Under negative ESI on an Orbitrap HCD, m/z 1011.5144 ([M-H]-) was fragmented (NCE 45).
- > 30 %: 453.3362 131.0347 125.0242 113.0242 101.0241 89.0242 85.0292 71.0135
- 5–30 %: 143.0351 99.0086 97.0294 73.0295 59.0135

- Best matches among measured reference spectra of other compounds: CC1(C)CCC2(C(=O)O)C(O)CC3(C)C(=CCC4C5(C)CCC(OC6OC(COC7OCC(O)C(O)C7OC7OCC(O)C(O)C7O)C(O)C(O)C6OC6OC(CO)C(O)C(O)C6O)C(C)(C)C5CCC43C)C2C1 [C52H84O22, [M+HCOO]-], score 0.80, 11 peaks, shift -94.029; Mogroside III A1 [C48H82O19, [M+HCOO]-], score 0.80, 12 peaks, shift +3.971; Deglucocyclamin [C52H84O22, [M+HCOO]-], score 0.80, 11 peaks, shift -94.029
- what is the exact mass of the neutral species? 1012.5243
- Based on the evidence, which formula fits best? C51H80O20
- Which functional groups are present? carboxylic acid, alcohol, glycoside
- Which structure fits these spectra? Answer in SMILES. C=C1CCC2(C(=O)O)CCC3(C)C(=CCC4C5(C)CCC(OC6OC(COC7OCC(O)C(OC8OCC(O)C(O)C8O)C7O)C(OC7OCC(O)C(O)C7O)C(O)C6O)C(C)(C)C5CCC43C)C2C1C
